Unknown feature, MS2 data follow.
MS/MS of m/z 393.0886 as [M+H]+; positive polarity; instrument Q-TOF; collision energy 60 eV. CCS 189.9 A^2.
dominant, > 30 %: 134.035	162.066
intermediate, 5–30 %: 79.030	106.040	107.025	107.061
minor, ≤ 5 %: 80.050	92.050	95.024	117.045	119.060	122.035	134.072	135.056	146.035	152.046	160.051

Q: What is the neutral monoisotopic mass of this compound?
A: 392.0807
Q: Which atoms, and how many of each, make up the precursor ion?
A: C18H19Cl2N4O2+
Q: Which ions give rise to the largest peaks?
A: 162.066 C8H8N3O+; 134.035 C6H4N3O+; 107.061 C6H7N2+
Q: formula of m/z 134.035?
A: C6H4N3O+
Q: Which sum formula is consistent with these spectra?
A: C18H18Cl2N4O2
Q: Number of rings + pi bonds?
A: 11
Q: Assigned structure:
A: c1(Cl)cc(C2CN(C(=O)Nc3cnc(C4CC4)nc3)CCO2)ccc1Cl
